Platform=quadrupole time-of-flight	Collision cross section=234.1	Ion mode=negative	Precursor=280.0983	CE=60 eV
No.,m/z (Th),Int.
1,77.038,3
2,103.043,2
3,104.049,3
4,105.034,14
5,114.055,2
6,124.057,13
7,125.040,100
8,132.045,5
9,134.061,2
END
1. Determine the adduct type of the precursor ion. [M-H]-
2. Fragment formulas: 125.040 C7H6FO-; 124.057 C7H7FN-; 105.034 C7H5O-
3. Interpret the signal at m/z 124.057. C7H7FN-
4. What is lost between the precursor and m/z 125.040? C7H9NO3
5. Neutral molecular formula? C14H16FNO4
6. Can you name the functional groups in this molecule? carboxylic acid, amide, benzene ring, aryl fluoride
7. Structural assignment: Cc1ccc(F)c(OCC(=O)NC2CC(C(=O)O)C2)c1
